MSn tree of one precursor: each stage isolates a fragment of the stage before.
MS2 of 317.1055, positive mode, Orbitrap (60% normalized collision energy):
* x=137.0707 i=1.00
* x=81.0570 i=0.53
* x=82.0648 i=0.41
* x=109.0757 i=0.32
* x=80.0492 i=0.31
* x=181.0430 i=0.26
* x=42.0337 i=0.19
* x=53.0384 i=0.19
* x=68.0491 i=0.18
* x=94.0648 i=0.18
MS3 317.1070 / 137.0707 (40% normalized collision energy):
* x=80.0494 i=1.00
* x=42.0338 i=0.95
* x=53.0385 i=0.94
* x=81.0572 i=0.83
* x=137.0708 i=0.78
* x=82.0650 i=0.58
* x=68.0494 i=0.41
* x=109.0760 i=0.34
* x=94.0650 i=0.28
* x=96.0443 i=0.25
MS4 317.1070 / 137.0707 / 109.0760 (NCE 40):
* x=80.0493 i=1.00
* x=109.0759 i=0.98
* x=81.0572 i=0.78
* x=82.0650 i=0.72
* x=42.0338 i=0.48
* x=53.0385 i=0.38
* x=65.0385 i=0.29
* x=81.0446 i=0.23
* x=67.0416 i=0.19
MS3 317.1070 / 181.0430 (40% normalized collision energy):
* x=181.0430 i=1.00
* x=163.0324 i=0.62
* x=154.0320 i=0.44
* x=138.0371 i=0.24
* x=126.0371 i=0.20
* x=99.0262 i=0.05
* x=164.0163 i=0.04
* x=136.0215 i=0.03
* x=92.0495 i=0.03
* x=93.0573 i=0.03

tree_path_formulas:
C15H17N4O2S+, minus C8H8N2OS gives C7H9N2O+, minus CO gives C6H9N2+
C15H17N4O2S+, minus C7H8N2O gives C8H9N2OS+
{"adduct": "[M+H]+", "formula": "C15H16N4O2S", "smiles": "s1c(C)c(C)c2c(=O)n(Cc3cnc(OC)nc3C)cnc12"}
